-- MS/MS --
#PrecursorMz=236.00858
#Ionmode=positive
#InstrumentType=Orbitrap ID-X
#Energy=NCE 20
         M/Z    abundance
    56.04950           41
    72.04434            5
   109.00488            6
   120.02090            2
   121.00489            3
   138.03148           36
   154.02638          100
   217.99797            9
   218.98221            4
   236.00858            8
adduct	[M+H]+
formula	C3H11NO7P2
class	Organic acids and derivatives > Organic phosphonic acids and derivatives > Bisphosphonates
smiles	NCCC(O)(P(=O)(O)O)P(=O)(O)O
name	Pamidronic acid
